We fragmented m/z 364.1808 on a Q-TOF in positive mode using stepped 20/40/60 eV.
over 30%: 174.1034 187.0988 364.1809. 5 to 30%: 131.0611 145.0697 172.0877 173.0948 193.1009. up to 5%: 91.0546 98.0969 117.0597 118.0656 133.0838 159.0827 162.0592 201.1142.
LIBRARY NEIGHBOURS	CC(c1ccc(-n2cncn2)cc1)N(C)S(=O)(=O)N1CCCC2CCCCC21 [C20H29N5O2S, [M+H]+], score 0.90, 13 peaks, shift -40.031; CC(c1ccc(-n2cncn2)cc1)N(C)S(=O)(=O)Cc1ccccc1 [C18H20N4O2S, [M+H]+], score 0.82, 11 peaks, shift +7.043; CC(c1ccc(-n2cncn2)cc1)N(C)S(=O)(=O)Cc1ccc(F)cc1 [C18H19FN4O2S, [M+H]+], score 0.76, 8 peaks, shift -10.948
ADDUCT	[M+H]+
FORMULA	C17H25N5O2S
FRAGMENTS	201.1142 C11H13N4+, 187.0988 C10H11N4+, 174.1034 C10H12N3+, 172.0877 C10H10N3+, 98.0969 C6H12N+
DIAGNOSTIC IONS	91.0546 = benzyl/tropylium
SMILES	CC(c1ccc(-n2cncn2)cc1)N(C)S(=O)(=O)N1CCCCCC1
